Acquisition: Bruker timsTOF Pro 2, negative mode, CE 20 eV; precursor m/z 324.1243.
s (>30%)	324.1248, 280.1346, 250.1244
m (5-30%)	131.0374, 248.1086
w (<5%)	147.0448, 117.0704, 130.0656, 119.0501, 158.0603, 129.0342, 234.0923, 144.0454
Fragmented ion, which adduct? [M-H]-. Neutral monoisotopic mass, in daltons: 325.1314. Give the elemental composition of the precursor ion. C19H18NO4-. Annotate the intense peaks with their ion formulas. 280.1346 C18H18NO2-, 250.1244 C17H16NO-, 248.1086 C17H14NO-, 147.0448 C9H7O2-, 131.0374 C8H5NO-, 130.0656 C9H8N-, 117.0704 C9H9-. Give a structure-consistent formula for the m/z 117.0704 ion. C9H9-. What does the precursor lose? CO2 (carbon dioxide) to 280.1346. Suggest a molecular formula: C19H19NO4. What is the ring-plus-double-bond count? 11. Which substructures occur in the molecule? carboxylic acid, amide, methoxy, benzene ring. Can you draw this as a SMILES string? c1cccc(C(=O)N2CCc3c(cccc3C(=O)O)C2)c1COC.
